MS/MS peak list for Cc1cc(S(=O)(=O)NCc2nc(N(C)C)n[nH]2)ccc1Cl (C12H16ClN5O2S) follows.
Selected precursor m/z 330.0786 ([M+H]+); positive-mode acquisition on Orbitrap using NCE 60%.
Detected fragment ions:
Dominant (30-100%):
71.060, 125.082
Intermediate (5-30%):
44.049, 125.015, 143.092
Minor (0-5%):
55.029, 70.065, 89.038, 97.076, 113.082
